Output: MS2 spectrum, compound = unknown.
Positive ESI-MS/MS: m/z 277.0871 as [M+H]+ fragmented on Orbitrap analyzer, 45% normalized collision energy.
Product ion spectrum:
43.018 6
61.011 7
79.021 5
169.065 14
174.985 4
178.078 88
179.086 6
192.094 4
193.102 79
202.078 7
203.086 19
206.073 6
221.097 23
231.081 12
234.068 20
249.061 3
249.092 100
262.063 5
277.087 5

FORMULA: C18H12O3
SMILES: c12occ(C)c1C(=O)C(=O)c1c-2ccc2c(C)cccc12
NAME: Tanshinone I
MAIN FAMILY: Lamiaceae
